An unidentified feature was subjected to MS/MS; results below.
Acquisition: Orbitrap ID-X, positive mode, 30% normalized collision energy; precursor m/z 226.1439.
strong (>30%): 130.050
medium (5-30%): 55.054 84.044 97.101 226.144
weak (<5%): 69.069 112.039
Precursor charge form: [M+H]+. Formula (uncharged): C12H19NO3. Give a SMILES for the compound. O=C(O)C1CC(=O)N(C2CCCCCC2)C1.
